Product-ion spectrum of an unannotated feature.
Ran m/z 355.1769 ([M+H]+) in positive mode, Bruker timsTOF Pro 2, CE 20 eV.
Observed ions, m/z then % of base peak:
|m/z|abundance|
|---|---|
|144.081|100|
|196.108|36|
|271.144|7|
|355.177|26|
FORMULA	C19H22N4O3
SMILES	COC1CC(c2nnc(C)o2)N(C(=O)Cn2cc(C)c3ccccc32)C1
NAME	1-[(2R,4S)-4-methoxy-2-(5-methyl-1,3,4-oxadiazol-2-yl)pyrrolidin-1-yl]-2-(3-methyl-1H-indol-1-yl)ethan-1-one
